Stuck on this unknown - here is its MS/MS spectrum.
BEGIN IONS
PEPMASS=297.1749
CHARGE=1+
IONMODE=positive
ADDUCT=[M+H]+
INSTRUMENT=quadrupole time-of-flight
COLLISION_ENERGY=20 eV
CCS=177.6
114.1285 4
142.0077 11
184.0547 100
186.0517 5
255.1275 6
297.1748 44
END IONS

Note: [M+H]+ assumed; M = 297.1749 - 1.0073 = 296.1676 Da.
We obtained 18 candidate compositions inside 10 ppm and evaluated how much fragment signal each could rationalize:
C14H24N4OS +1.8 ppm, 96%
C13H26ClFN2O2 +3.2 ppm, 91%
C12H26FN2O3P +3.8 ppm, 91%
C11H22F2N4O3 +5.5 ppm, 87%
C16H25ClN2O +7.0 ppm, 8%
Preferred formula C14H24N4OS -- +1.8 ppm, RDBE 5, strongest fragment support.
Proposed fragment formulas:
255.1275 C11H19N4OS+, loss of propene (C3H6)
184.0547 C7H10N3OS+, loss of C7H15N
142.0077 C4H4N3OS+, loss of C10H21N
114.1285 C7H16N+, loss of C7H9N3OS
Portions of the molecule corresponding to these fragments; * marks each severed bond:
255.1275 *n1cnnc1SCC(=O)NCC1CCCCC1
184.0547 *C(=O)CSc1nncn1C(C)C
142.0077 *C(=O)CSc1nncn1*
114.1285 *NCC1CCCCC1
Which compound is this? N-(cyclohexylmethyl)-2-{[4-(propan-2-yl)-4H-1,2,4-triazol-3-yl]sulfanyl}acetamide, C14H24N4OS, SMILES CC(C)n1cnnc1SCC(=O)NCC1CCCCC1.
